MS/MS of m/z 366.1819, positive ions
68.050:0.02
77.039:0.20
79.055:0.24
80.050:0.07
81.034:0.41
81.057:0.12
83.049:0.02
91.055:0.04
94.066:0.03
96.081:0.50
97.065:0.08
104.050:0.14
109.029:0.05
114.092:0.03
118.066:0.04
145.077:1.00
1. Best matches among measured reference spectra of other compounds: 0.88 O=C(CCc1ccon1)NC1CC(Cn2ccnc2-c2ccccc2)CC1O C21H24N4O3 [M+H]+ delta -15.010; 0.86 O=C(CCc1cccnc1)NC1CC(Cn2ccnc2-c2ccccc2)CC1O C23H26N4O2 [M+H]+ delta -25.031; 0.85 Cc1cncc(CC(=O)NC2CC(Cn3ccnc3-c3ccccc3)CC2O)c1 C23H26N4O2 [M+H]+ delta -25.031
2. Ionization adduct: [M+H]+
3. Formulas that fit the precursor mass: C14H23N9OS (0.0 ppm), C13H25ClFN7O2 (+1.1 ppm), C21H23N3O3 (+1.9 ppm), C13H28ClN7OS (-5.0 ppm), C9H20F5N9O (+9.7 ppm); 56 CHNOPSFCl formulas within 10 ppm
4. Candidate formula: C21H23N3O3
5. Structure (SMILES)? C1C(Cn2ccnc2-c2ccccc2)CC(NC(=O)Cc2ccoc2)C1O
6. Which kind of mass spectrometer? Bruker timsTOF Pro 2
7. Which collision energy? 60 eV
8. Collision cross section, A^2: 191.4
